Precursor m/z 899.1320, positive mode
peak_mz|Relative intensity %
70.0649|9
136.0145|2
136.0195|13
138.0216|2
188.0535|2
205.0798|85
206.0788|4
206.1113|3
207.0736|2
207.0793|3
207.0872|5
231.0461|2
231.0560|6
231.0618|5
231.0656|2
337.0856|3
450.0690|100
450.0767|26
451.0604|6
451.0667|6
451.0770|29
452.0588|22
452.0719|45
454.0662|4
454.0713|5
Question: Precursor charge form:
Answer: [2M+H]+
Question: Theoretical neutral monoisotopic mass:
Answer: 449.0635
Question: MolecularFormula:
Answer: C20H20ClN3O3S2
Question: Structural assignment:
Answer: c12ccccc1sc(C1CCCN1C(=O)NCc1ccc(S(C)(=O)=O)c(Cl)c1)n2
Question: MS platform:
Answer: Bruker timsTOF Pro 2
Question: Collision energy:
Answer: 20/40/60 eV combined
